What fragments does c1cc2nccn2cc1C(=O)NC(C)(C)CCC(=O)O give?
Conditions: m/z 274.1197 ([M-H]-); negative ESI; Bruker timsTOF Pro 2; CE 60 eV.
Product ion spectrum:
abundant (> 30 %) | 117.046 [C7H5N2-]
less abundant (5–30 %) | 91.028	91.030
low abundance (≤ 5 %) | 88.018
